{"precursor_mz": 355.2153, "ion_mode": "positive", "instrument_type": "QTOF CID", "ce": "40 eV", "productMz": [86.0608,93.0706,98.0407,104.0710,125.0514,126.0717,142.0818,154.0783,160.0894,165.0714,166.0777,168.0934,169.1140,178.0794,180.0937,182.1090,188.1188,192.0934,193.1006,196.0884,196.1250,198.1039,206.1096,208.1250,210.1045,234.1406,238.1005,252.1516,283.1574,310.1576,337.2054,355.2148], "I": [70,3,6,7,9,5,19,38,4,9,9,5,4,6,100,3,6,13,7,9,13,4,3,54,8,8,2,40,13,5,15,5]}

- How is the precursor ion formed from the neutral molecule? [M+H]+
- Give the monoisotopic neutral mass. 354.2067
- what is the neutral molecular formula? C17H27FN4O3
- What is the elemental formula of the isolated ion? C17H28FN4O3+
- Rings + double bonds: 6
- Structure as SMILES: CCc1ncnc(N2CC(COCC(=O)N(C)C)OC(C)(C)C2)c1F
